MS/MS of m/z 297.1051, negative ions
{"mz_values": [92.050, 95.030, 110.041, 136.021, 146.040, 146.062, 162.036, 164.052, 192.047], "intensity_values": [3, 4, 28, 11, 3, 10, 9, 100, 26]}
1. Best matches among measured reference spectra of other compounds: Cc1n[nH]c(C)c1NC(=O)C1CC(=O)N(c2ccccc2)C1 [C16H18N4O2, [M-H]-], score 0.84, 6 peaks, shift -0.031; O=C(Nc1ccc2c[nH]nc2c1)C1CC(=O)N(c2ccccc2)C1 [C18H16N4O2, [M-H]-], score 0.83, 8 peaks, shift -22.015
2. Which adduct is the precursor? [M-H]-
3. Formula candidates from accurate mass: C11H21Cl2FN4 (-1.2 ppm), C17H15FN2O2 (+2.1 ppm), C10H23N2O4PS (+2.6 ppm), C7H13F3N8O2 (+3.4 ppm), C12H21F2O4P (-7.3 ppm); 35 CHNOPSFCl formulas within 10 ppm
4. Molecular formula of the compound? C17H15FN2O2
5. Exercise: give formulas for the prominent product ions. 192.047 C10H7FNO2-, 164.052 C9H7FNO-, 110.041 C6H5FN-
6. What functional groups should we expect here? amide; lactam; benzene ring; aryl fluoride
7. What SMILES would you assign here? O=C(Nc1ccc(F)cc1)C1CC(=O)N(c2ccccc2)C1
8. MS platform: Bruker timsTOF Pro 2
9. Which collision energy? 40 eV
10. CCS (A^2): 173.1
